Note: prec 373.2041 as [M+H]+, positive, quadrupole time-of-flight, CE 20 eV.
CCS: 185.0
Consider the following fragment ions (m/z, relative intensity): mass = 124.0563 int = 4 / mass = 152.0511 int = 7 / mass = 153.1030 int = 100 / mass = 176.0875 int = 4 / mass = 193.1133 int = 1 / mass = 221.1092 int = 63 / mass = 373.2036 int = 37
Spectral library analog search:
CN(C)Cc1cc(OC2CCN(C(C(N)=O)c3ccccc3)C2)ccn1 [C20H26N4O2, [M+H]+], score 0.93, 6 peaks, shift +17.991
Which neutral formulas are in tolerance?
C20H25FN4O2 (+1.8 ppm), C12H30ClFN8S (-5.0 ppm), C19H33ClN2OS (-9.1 ppm); 63 CHNOPSFCl formulas within 10 ppm
Provide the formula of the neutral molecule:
C20H25FN4O2
Unsaturation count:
10
Substructures:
amide; tertiary amine; benzene ring; pyridine; pyrrolidine; aryl fluoride
Q: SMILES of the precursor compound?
CN(C)Cc1cc(OC2CCN(C(C(N)=O)c3ccc(F)cc3)C2)ccn1
